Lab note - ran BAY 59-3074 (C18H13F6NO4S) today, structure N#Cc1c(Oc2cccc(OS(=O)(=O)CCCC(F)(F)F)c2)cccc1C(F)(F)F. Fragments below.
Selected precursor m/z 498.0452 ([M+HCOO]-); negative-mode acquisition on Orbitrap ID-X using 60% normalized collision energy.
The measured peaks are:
+++, >30% | 186.017
++, 5-30% | 278.042	234.053 [C13H7F3N-]	190.999	79.957 [O3S-]
+, <5% | 251.032	170.993 [C4H5F2O3S-]	80.965 [HO3S-]	44.998
